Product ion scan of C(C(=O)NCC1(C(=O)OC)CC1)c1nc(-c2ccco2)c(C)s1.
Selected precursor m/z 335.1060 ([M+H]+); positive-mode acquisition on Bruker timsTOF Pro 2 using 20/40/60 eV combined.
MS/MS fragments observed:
mz,intensity
77.0394,6
81.0342,8
99.0446,12
110.0189,7
111.0268,9
113.0603,15
138.0139,40
148.0220,4
149.0302,8
150.0377,20
177.0248,8
177.0485,7
178.0327,87
205.0436,73
206.0289,98
217.0443,6
257.0754,5
285.0699,18
303.0806,68
335.1069,100
Collision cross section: 182.8
